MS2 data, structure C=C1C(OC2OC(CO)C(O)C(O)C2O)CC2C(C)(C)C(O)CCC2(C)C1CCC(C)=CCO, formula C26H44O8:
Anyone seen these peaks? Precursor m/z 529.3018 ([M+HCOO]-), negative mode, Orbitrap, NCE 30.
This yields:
**large [over 30%]** 44.998 [CHO2-] 89.024 [C3H5O3-] 101.024 [C4H5O3-] 161.046 [C6H9O5-] 483.294
**medium [5 to 30%]** 59.014 [C2H3O2-] 71.014 [C3H3O2-] 113.024 [C5H5O3-] 119.035 [C4H7O4-] 143.035 [C6H7O4-] 175.040 179.056 [C6H11O6-]
